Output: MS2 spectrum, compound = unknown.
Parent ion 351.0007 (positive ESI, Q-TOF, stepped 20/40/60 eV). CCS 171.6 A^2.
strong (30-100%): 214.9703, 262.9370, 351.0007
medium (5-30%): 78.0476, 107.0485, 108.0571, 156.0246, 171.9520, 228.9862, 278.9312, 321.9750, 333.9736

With [M+H]+ as the ion type, we get M = 351.0007 - 1.0073 = 349.9934.
The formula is C11H15BrN2O4S (-0.5 ppm, RDBE 5).
Product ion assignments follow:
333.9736 C11H13BrNO4S+, loss of ammonia (H3N)
321.9750 C10H13BrNO4S+, loss of CH3N
278.9312 C8H8BrO4S+, loss of C3H8N2
262.9370 C8H8BrO3S+, loss of C3H8N2O
214.9703 C8H8BrO2+, loss of C3H8N2O2S
171.9520 C6H5BrO+, loss of C5H11N2O3S
156.0246 C7H8O2S+, loss of C4H8BrN2O2
108.0571 C7H8O+, loss of C4H8BrN2O3S
107.0485 C7H7O+, loss of C4H9BrN2O3S
Explained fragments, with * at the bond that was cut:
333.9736 *CC(C*)NS(=O)(=O)c1cc(OC)c(OC)cc1Br
278.9312 *S(=O)(=O)c1cc(OC)c(OC)cc1Br
214.9703 *c1cc(OC)c(OC)cc1Br
Best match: COc1cc(Br)c(S(=O)(=O)NC2CNC2)cc1OC [C11H15BrN2O4S]
